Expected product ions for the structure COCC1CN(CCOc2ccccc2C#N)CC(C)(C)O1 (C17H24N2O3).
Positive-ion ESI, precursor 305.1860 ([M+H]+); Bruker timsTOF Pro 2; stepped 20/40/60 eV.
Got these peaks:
84.0811;12.7
91.0544;3.0
96.0811;6.7
112.1124;5.2
146.0605;11.4
175.0869;18.8
201.1033;3.6
217.1339;5.9
229.1340;7.0
231.1494;7.0
233.1289;6.8
305.1867;100.0
